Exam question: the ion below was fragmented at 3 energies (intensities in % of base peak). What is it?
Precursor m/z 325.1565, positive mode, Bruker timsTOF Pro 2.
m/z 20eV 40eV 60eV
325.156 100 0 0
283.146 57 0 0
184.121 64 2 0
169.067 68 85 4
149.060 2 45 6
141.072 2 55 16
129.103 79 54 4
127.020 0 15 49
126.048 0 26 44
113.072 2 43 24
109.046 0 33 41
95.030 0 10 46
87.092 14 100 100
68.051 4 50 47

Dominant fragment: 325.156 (C16H22FN2O4+) at low energy, 87.092 (C4H11N2+) at high energy.
- State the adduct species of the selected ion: [M+H]+
- Exercise: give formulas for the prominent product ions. 283.146 C14H20FN2O3+; 184.121 C9H16N2O2+; 169.067 C9H10FO2+; 141.072 C8H10FO+; 129.103 C6H13N2O+; 127.020 C6H4FO2+; 126.048 C7H7FO+; 113.072 C5H9N2O+
- Which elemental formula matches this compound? C16H21FN2O4
- In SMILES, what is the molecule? COc1ccc(OC(C)C(=O)N2CCN(C(C)=O)CC2)cc1F
